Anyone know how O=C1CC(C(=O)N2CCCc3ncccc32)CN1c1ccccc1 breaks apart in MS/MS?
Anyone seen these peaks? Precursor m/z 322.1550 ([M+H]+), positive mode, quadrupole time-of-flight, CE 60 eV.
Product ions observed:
77.039=23 "C6H5+", 106.066=83 "C7H8N+", 118.065=11 "C8H8N+", 119.061=13 "C7H7N2+", 133.076=62 "C8H9N2+", 135.092=100 "C8H11N2+", 189.103=26 "C11H13N2O+"
